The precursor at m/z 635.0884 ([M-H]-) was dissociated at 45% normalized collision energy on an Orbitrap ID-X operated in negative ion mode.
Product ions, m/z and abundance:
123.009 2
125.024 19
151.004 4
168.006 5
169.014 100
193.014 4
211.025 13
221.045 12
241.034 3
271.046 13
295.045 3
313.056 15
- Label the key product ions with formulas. 313.056 C13H13O9-; 271.046 C11H11O8-; 221.045 C11H9O5-; 211.025 C9H7O6-; 193.014 C9H5O5-; 169.014 C7H5O5-; 168.006 C7H4O5-; 125.024 C6H5O3-
- Determine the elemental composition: C27H24O18
- How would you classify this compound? Phenylpropanoids and polyketides > Tannins
- Metabolite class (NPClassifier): Shikimates and Phenylpropanoids; Phenolic acids (C6-C1)
- Detected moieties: ester; phenol; alcohol; benzene ring
- Structure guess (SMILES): c1c(C(=O)OC2OC(COC(=O)c3cc(O)c(O)c(O)c3)C(O)C(OC(=O)c3cc(O)c(O)c(O)c3)C2O)cc(O)c(O)c1O
- Substance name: 1,3,6-Tris-o-(3,4,5-trihydroxybenzoyl)hexopyranose
- Documented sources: Euphorbia lunulata, Euphorbia fischeriana, Euphorbia fischeri
